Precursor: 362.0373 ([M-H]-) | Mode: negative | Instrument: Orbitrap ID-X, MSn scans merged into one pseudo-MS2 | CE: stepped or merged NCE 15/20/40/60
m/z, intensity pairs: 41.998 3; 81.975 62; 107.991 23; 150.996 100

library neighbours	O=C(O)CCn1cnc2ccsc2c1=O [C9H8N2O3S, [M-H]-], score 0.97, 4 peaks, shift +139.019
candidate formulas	C16H14ClN3O3S (+0.4 ppm), C12H12F6NO3P (-3.6 ppm), C12H12F2N3O6P (+3.9 ppm), C20H11FNO3P (-4.1 ppm), C14H19ClNO4PS (-4.2 ppm); 69 CHNOPSFCl formulas within 5 ppm
formula	C16H14ClN3O3S
fragments	150.996 C8H4ClO-
smiles	COc1cc(Cl)ccc1C(=O)NCCn1cnc2ccsc2c1=O
